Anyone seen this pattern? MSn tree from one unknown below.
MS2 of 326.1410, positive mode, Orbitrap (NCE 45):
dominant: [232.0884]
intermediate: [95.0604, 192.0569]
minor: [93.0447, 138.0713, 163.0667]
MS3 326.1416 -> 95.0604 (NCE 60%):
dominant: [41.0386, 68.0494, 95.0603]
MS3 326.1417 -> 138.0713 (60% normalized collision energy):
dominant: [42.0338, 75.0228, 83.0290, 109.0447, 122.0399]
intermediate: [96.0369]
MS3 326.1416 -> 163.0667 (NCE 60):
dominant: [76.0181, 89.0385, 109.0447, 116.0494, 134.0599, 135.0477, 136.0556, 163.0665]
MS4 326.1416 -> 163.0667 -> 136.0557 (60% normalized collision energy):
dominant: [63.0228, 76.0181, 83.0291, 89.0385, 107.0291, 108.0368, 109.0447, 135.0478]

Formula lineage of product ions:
C17H17FN5O+ -(C12H10FN3O)-> C5H7N2+
Which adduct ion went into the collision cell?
[M+H]+
What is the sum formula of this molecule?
C17H16FN5O
Suggested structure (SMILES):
Cc1cc(C)nn1-c1ccc(NC(=O)c2cc(C)ncn2)cc1F
